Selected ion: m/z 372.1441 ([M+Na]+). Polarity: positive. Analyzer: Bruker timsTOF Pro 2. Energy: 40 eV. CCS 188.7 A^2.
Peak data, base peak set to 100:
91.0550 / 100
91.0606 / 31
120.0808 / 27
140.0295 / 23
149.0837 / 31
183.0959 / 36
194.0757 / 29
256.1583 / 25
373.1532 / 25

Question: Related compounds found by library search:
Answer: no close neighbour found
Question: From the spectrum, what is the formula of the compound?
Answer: C19H19N5O2
Question: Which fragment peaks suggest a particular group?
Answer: 91.0550 = benzyl/tropylium
Question: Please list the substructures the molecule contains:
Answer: aniline nitrogen, urea, benzene ring
Question: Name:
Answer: 1-[(2-{[(5-phenyl-1,3,4-oxadiazol-2-yl)methyl]amino}phenyl)methyl]imidazolidin-2-one
Question: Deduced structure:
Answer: O=C1NCCN1Cc1ccccc1NCc1nnc(-c2ccccc2)o1
